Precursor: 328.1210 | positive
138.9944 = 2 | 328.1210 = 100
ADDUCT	[M+H]+
FORMULA	C18H18ClN3O
GROUPS	amide, benzene ring, pyridine, pyrrolidine, aryl chloride
SMILES	O=C(c1cccc(Cl)c1)N1CCC2CN(c3ccccn3)CC21
INSTRUMENT	Orbitrap ID-X
COLLISION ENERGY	20% (normalized)
